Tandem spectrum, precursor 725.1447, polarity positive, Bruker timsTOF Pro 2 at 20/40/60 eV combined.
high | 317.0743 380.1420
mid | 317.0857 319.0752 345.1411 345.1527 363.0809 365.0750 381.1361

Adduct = [2M+H]+
Formula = C14H19ClN2O5S
